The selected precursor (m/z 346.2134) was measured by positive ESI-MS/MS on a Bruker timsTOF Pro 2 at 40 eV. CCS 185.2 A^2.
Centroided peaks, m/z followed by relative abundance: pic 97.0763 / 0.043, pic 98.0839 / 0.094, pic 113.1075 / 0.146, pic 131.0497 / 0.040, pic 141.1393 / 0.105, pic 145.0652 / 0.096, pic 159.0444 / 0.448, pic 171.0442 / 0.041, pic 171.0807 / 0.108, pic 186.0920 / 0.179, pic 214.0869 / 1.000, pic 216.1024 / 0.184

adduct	[M+H]+
formula	C19H27N3O3
smiles	COCc1c(C(=O)NC(C)CN2CCN(C)CC2)oc2ccccc12
